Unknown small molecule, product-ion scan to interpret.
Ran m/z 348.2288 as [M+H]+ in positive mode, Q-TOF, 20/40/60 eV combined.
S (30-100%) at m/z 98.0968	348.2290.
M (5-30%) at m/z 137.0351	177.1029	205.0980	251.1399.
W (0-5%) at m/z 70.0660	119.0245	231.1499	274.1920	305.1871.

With [M+H]+ as the ion type, we get M = 348.2288 - 1.0073 = 347.2215.
formula_candidates=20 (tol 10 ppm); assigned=C19H29N3O3; error=+1.8 ppm; rdbe=7
With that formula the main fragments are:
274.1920 C16H24N3O+, loss of C3H6O2
251.1399 C13H19N2O3+, loss of C6H11N
205.0980 C11H13N2O2+, loss of C8H17NO
177.1029 C10H13N2O+, loss of C9H17NO2
137.0351 C6H5N2O2+, loss of C13H25NO
98.0968 C6H12N+, loss of C13H18N2O3
70.0660 C4H8N+, loss of C15H22N2O3
Observed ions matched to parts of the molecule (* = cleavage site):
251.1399 *Oc1ccc(NC(=O)C2(OCC)CCCC2)cn1
177.1029 *c1ccc(OC2CCN(*)CC2)nc1
137.0351 *Oc1ccc(NC(*)=O)cn1
98.0968 *C1CCN(C)CC1
Best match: CCOC1(C(=O)Nc2ccc(OC3CCN(C)CC3)nc2)CCCC1 [C19H29N3O3]
